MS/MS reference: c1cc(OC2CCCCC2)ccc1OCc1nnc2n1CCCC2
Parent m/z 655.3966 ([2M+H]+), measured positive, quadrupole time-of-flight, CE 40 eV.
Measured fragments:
peaks <- data.frame(m_z = c(328.2033, 246.1246, 137.0957, 136.0873),
  intensity = c(100, 10, 6, 3),
  assignment = c("C19H26N3O2+", "C13H16N3O2+", "C9H13O+", "C7H10N3+"))
CCS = 262.5
